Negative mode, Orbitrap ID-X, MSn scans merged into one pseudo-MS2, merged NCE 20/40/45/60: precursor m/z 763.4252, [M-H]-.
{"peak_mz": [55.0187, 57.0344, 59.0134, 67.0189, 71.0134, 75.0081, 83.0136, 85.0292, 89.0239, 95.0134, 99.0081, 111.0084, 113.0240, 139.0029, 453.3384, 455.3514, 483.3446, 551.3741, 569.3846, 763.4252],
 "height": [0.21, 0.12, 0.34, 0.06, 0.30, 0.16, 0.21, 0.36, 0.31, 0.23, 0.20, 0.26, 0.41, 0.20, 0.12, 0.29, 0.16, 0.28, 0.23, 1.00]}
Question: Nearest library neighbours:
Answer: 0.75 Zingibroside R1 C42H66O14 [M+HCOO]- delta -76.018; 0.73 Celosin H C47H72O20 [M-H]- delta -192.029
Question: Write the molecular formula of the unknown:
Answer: C41H64O13
Question: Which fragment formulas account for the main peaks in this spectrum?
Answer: 113.0240 C5H5O3-, 89.0239 C3H5O3-, 85.0292 C4H5O2-, 71.0134 C3H3O2-, 59.0134 C2H3O2-
Question: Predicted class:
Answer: Prenol lipids / Terpene glycosides
Question: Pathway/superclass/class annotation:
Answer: Terpenoids > Triterpenoids
Question: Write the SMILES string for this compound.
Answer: CC1(C)CCC2(C(=O)O)CCC3(C)C(=CCC4C5(C)CCC(OC6OC(C(=O)O)C(O)C(OC7OCC(O)C(O)C7O)C6O)C(C)(C)C5CCC43C)C2C1
Question: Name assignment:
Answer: Momordin Ic
Question: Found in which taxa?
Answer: Momordica cochinchinensis, Anredera baselloides, Anredera cordifolia
